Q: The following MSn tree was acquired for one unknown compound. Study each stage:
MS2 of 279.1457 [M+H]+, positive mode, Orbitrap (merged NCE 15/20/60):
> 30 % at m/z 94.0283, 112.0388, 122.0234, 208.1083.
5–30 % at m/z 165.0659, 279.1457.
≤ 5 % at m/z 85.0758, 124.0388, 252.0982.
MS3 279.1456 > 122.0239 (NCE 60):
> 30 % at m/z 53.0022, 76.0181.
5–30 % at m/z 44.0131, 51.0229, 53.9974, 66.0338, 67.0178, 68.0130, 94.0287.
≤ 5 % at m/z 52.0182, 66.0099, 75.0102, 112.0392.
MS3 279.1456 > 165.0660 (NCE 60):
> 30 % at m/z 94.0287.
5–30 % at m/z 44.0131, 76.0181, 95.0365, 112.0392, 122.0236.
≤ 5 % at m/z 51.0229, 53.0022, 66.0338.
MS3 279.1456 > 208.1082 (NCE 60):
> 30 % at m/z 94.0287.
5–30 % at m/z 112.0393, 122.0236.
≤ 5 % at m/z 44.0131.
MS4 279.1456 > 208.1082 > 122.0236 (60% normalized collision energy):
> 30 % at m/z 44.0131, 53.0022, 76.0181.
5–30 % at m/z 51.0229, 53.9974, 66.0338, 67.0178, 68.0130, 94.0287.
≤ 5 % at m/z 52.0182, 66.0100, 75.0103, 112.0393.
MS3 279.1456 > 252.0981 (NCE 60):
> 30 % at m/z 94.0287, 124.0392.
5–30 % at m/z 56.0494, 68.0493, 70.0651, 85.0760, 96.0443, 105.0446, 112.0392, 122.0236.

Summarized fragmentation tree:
C13H19N4O3+ -(C7H15N3O)-> C6H4NO2+
C13H19N4O3+ -(C5H10N2O)-> C8H9N2O2+
C13H19N4O3+ -(C3H5NO)-> C10H14N3O2+ -(C4H10N2)-> C6H4NO2+
Identify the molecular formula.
C13H18N4O3
Translate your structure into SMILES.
CCNC(=O)N1CCN(C(=O)c2cncc(O)c2)CC1
